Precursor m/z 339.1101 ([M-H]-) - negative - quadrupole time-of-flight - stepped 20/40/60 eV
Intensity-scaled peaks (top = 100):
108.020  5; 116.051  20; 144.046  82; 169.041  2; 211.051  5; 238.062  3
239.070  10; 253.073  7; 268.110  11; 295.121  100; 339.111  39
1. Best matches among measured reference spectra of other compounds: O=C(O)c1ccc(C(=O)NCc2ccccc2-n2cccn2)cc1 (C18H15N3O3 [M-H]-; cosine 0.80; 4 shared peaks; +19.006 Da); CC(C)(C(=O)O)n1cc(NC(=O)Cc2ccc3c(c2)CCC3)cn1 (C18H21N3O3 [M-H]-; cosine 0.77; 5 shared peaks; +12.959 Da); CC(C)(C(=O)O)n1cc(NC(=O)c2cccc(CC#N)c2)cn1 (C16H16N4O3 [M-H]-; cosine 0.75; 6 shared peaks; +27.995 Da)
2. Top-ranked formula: C17H16N4O4
3. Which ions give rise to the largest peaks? 295.121 C16H15N4O2-; 144.046 C9H6NO-; 116.051 C8H6N-
4. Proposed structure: CC(C)(C(=O)O)n1cc(NC(=O)c2cc(O)nc3ccccc23)cn1
